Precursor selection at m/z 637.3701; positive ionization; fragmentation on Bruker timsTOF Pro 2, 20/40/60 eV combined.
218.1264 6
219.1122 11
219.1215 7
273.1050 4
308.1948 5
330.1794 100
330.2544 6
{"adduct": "[2M+Na]+", "formula": "C16H25N3O3", "fragments": "330.1794 C16H25N3NaO3+, 218.1264 C10H17N3NaO+", "groups": "carboxylic acid, amide, pyrazole", "smiles": "Cc1nn(C)c(C)c1CC(C)C(=O)NC(C)(C(=O)O)C1CC1"}
